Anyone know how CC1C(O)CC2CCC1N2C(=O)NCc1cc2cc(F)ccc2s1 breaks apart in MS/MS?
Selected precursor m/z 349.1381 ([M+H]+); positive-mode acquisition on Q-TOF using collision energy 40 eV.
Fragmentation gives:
79.055/11; 81.071/8; 82.067/9; 91.055/2;
94.066/2; 96.082/57; 97.102/3; 107.086/18;
124.113/50; 140.071/4; 142.123/9; 150.093/3;
165.018/100; 168.103/9
Collision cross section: 183.5
